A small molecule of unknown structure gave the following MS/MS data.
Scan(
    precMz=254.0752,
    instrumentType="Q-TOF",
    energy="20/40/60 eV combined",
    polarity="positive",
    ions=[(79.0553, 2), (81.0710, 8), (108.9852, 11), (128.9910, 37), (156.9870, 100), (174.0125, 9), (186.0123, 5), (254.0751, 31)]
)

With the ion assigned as [M+H-H2O]+, the free molecule has mass 254.0752 + 17.0033 = 271.0785.
Accurate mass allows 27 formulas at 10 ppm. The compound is C13H15ClFNO2 (+3.5 ppm, 6 rings plus double bonds).
Going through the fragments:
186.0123 C8H6ClFNO+, loss of C5H8
174.0125 C7H6ClFNO+, loss of C6H8
156.9870 C7H3ClFO+, loss of C6H11N
128.9910 C6H3ClF+, loss of C7H11NO
81.0710 C6H9+, loss of C7H5ClFNO
Structural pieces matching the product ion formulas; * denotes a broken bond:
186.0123 *CNC(=O)c1ccc(Cl)c(F)c1
174.0125 *NC(=O)c1ccc(Cl)c(F)c1
156.9870 *C(=O)c1ccc(Cl)c(F)c1
128.9910 *c1ccc(Cl)c(F)c1
The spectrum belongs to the C13H15ClFNO2 compound O=C(NCC1(O)CCCC1)c1ccc(Cl)c(F)c1.
